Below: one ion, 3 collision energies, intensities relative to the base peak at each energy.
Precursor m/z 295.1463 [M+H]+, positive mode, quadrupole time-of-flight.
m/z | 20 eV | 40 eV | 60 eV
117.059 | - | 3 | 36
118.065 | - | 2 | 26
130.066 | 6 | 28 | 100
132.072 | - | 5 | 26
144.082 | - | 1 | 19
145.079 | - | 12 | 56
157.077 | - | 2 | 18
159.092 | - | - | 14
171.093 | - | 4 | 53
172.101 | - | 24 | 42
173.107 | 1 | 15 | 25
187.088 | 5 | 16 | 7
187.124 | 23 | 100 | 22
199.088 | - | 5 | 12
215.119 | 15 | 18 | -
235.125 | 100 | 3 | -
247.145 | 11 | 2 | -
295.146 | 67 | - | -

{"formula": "C15H19FN2O3", "name": "2-fluoro-N-[1-(2-methoxyacetyl)-2,3-dihydro-1H-indol-4-yl]-2-methylpropanamide", "smiles": "COCC(=O)N1CCc2c(NC(=O)C(C)(C)F)cccc21"}
